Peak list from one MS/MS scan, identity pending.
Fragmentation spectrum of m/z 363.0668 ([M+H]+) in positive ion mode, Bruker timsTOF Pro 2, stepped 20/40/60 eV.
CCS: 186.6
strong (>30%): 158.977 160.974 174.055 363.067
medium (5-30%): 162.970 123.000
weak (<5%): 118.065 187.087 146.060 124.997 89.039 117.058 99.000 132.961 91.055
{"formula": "C18H16Cl2N2O2", "smiles": "C(c1ccc(Cl)cc1Cl)N(C)C(=O)c1ccc2c(c1)CCC(=O)N2"}
